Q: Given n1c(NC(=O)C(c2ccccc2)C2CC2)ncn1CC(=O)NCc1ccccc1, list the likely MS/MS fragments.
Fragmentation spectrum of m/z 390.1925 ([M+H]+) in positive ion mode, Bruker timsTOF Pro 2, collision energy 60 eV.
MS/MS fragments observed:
high [> 30 %]:
91.055 [C7H7+]
mid [5–30 %]:
116.063 [C9H8+] 131.086 [C10H11+]
low [≤ 5 %]:
107.050 115.055 [C9H7+] 129.070 [C10H9+]
CCS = 208.3
